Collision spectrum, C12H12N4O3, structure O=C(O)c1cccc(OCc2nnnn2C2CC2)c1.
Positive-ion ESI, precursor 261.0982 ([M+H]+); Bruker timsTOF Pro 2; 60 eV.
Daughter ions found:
92.027 : 999 | 77.040 : 652 "C6H5+" | 78.042 : 601
